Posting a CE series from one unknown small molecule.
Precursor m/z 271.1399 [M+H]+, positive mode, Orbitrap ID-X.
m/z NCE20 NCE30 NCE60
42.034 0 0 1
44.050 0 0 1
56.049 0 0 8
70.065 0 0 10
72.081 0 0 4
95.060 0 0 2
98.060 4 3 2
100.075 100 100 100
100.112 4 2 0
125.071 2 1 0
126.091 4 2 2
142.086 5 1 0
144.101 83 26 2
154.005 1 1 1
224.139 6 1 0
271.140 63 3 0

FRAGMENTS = 144.101 C7H14NO2+; 100.075 C5H10NO+; 70.065 C4H8N+
FORMULA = C11H18N4O4
CLASS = Azoles / Imidazoles
NAME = Morinidazole (R enantiomer)
SMILES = Cc1ncc([N+](=O)[O-])n1CC(O)CN1CCOCC1
